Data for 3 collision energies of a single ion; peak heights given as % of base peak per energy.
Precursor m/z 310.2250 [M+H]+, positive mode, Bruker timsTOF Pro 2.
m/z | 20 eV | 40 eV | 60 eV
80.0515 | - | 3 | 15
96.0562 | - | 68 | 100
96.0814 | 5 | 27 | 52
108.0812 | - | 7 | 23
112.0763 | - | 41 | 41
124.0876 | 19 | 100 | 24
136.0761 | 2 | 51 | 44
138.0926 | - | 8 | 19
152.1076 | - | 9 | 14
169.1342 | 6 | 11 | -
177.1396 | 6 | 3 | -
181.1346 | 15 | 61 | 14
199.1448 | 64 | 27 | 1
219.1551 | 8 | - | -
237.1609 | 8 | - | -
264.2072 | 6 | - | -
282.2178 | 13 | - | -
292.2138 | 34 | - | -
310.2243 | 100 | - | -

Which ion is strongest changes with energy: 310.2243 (C15H28N5O2+) at the low end, 96.0562 (C4H6N3+) at the high end.
So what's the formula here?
C15H27N5O2
Connectivity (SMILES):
CCn1nnc(C)c1CN1CCCC(O)(CC(=O)N(C)C)C1
